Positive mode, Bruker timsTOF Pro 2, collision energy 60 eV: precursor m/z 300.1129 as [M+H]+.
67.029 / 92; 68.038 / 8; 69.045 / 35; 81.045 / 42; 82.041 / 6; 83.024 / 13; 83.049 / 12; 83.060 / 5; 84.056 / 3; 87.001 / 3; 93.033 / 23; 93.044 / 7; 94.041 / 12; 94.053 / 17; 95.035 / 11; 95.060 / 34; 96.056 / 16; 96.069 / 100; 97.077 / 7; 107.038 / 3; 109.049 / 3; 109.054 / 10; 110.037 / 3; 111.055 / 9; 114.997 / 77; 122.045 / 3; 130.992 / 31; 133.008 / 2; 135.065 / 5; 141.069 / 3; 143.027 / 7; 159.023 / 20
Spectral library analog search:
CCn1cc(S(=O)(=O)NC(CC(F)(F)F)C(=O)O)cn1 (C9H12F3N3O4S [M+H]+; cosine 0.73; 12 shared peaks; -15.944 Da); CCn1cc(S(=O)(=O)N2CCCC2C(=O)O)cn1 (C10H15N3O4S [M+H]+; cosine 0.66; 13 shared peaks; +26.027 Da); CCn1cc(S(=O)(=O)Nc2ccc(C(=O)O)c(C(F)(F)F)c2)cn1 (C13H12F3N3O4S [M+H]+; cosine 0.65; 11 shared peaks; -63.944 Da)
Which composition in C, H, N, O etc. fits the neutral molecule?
C11H17N5O3S
The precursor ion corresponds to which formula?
C11H18N5O3S+
Identify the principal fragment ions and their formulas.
159.023 C5H7N2O2S+, 130.992 C3H3N2O2S+, 114.997 C3H3N2OS+, 96.069 C5H8N2+, 95.060 C5H7N2+, 81.045 C4H5N2+, 69.045 C3H5N2+, 67.029 C3H3N2+
Can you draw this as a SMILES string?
c1(NS(=O)(=O)c2cnn(CC)c2)noc(C(C)(C)C)n1
